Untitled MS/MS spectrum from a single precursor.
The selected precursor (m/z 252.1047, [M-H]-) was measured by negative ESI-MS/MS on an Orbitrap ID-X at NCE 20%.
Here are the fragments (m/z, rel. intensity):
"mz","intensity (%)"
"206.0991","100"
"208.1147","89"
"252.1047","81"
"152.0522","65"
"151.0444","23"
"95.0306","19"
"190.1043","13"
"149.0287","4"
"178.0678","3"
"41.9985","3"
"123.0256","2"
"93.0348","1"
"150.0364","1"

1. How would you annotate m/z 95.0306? C6H4F-
2. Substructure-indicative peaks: 41.9985 = cyanate
3. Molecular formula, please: C13H16FNO3
4. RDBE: 6
5. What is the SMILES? CCC(C)N(CC(=O)O)C(=O)c1ccc(F)cc1
